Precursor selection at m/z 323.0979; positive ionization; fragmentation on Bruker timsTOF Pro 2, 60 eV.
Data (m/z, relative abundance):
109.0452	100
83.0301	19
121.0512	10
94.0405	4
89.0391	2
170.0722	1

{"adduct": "[M+H]+", "neutral_mass": "322.0900", "formula": "C14H15FN4O2S", "groups": "nitrile; sulfonamide; benzene ring; pyrazole; aryl fluoride", "smiles": "c1c(C#N)c(NS(=O)(=O)Cc2ccccc2F)nn1C(C)C"}
